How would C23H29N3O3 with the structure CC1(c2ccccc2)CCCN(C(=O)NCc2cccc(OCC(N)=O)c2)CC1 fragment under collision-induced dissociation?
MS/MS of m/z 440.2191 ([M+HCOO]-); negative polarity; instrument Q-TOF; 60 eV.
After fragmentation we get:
# peak_mz	relative abundance
117.0455	15.1
119.0596	7.9
120.0471	10.8
131.0893	19.4
147.0565	100.0
148.0401	9.7
173.1083	2.8
205.0631	3.1
336.2052	5.7
337.1915	27.8
Collision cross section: 203.1
